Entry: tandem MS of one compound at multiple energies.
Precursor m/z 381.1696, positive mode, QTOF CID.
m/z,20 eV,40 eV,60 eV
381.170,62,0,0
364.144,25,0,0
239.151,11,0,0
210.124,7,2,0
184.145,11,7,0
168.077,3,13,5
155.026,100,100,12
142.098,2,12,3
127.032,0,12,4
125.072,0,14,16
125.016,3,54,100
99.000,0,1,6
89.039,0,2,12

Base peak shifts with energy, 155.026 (C8H8ClO+) first, then 125.016 (C7H6Cl+) at the top of the ramp.
Q: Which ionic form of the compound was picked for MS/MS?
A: [M+H]+
Q: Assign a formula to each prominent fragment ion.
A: 364.144 C18H23ClN3O3+, 239.151 C11H19N4O2+, 184.145 C9H18N3O+, 168.077 C7H10N3O2+, 155.026 C8H8ClO+, 142.098 C6H12N3O+, 127.032 C7H8Cl+, 125.072 C6H9N2O+
Q: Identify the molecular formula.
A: C18H25ClN4O3
Q: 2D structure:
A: COc1ccc(Cl)cc1CNC(=O)N1CCC2C(C1)NC(=O)N2C(C)C
